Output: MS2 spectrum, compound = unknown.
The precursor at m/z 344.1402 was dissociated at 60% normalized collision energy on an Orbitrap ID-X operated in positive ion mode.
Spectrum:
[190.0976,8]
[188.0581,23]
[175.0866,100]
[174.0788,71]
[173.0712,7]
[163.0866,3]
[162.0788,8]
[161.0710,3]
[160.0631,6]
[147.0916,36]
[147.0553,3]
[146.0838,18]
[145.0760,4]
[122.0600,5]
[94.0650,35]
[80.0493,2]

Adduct [M+H]+ -> M = 344.1402 - 1.0073 = 343.1329 Da
Elemental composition C18H18FN3O3 (-0.9 ppm, RDBE 11), picked from 32 formulas within 5 ppm.
The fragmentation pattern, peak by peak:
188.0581 C10H8N2O2+, loss of C8H11FNO
175.0866 C10H11N2O+, loss of C8H8FNO2
174.0788 C10H10N2O+, loss of C8H9FNO2
162.0788 C9H10N2O+, loss of C9H9FNO2
147.0916 C9H11N2+, loss of C9H8FNO3
146.0838 C9H10N2+, loss of C9H9FNO3
94.0650 C6H8N+, loss of C12H11FN2O3
For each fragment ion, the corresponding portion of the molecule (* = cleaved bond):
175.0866 *CCc1nc(-c2ccco2)cn1C
174.0788 *CCc1nc(-c2ccco2)cn1C
162.0788 *Cc1nc(-c2ccco2)cn1C
Result: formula C18H18FN3O3, SMILES Cn1cc(-c2ccco2)nc1CCNC(=O)COc1ccc(F)cc1
